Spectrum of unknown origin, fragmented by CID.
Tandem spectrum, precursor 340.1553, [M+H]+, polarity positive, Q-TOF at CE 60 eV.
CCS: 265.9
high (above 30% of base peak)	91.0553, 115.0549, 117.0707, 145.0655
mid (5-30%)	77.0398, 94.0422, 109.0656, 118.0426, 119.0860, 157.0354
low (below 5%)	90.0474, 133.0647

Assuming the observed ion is [M+H]+, M is 340.1553 - 1.0073 = 339.1480 Da.
The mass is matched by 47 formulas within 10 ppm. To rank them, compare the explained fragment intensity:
C13H21N7O2S +0.8 ppm, 100%
C14H22N5O3P +5.9 ppm, 100%
C13H18FN7O3 +7.4 ppm, 100%
C15H19F2N5O2 -7.8 ppm, 100%
C20H21NO4 +2.8 ppm, 98%
Result: C20H21NO4 (+2.8 ppm, RDBE 11). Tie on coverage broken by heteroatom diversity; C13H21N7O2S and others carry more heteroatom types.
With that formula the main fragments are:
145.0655 C10H9O+, loss of C10H13NO3
117.0707 C9H9+, loss of C11H13NO4
115.0549 C9H7+, loss of C11H15NO4
109.0656 C7H9O+, loss of C13H13NO3
94.0422 C6H6O+, loss of C14H16NO3
91.0553 C7H7+, loss of C13H15NO4; benzyl/tropylium
77.0398 C6H5+, loss of C14H17NO4; phenyl
The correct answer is 3-[(2,3-dihydro-1H-inden-4-yl)formamido]-3-(3-methoxyphenyl)propanoic acid, C20H21NO4, SMILES COc1cccc(C(CC(=O)O)NC(=O)c2cccc3c2CCC3)c1.
